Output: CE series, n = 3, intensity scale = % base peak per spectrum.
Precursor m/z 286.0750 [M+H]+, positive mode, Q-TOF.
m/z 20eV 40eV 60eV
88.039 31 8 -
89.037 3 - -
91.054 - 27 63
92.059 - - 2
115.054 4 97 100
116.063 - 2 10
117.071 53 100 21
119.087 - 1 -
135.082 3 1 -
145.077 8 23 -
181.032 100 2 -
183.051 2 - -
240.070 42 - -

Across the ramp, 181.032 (C9H9O2S+) is the base peak at the low end and 115.054 (C9H7+) at the high end.
Give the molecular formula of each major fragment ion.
240.070 C11H14NO3S+; 181.032 C9H9O2S+; 117.071 C9H9+; 116.063 C9H8+; 115.054 C9H7+; 91.054 C7H7+; 88.039 C3H6NO2+
Formula:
C12H15NO5S
Elucidated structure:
O=C(O)C(CO)NS(=O)(=O)c1ccc2c(c1)CCC2
Q: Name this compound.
2-(2,3-dihydro-1H-indene-5-sulfonamido)-3-hydroxypropanoic acid
